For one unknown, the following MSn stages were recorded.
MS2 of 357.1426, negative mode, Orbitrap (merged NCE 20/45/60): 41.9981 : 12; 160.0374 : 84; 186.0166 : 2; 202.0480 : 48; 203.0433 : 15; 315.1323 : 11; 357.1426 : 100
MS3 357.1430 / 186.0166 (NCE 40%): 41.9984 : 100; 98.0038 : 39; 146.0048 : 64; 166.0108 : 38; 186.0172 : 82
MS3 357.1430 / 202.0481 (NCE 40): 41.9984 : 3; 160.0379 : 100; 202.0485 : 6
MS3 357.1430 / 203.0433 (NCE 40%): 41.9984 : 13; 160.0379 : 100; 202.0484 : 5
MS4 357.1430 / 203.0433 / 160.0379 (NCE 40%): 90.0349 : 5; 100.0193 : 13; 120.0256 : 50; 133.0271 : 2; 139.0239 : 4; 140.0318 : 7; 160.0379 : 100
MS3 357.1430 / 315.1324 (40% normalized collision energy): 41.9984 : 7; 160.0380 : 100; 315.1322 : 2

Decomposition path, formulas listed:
C17H20F3N2O3-, minus C8H13NO2 gives C9H7F3NO-
C17H20F3N2O3-, minus C9H14O2 gives C8H6F3N2O-, minus CHNO gives C7H5F3N-
C17H20F3N2O3-, minus C2H2O gives C15H18F3N2O2-
- How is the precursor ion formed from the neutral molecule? [M-H]-
- Assigned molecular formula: C17H21F3N2O3
- Resolved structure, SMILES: CC(=O)Nc1cc(C(=O)NC2CCC(CO)CC2)cc(C(F)(F)F)c1
